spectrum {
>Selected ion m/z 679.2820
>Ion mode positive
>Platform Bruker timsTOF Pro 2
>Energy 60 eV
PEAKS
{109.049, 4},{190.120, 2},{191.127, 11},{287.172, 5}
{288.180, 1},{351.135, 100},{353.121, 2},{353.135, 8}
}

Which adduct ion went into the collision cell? [2M+Na]+
Which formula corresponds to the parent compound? C15H24N2O4S
Give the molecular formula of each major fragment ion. 351.135 C15H24N2NaO4S+
Predicted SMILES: Cc1cc(CS(=O)(=O)C(C)C(=O)NCC2CCCCC2)no1
